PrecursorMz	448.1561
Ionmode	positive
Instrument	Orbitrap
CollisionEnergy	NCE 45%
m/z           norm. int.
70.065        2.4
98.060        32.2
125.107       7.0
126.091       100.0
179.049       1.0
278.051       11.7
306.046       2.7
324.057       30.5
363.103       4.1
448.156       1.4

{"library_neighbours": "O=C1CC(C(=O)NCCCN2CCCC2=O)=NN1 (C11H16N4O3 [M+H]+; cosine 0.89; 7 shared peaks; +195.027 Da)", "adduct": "[M+H]+", "candidate_formulas": "C17H31ClFNO7S (-1.2 ppm), C27H18FN5O (-1.6 ppm), C21H26ClN5O2S (-1.7 ppm), C12H28ClFN9O2PS (-1.9 ppm); 104 CHNOPSFCl formulas within 5 ppm", "formula": "C21H26ClN5O2S", "fragments": "363.103 C17H20ClN4OS+; 278.051 C13H13ClN3S+; 126.091 C7H12NO+; 125.107 C7H13N2+; 98.060 C5H8NO+", "diagnostic_ions": "70.065 = pyrrolinium (proline/pyrrolidine immonium)", "smiles": "O=C(NCCCN1CCCC1=O)c1csc(N2CCN(c3ccc(Cl)cc3)CC2)n1", "name": "2-[4-(4-chlorophenyl)piperazin-1-yl]-N-[3-(2-oxopyrrolidin-1-yl)propyl]-1,3-thiazole-4-carboxamide"}
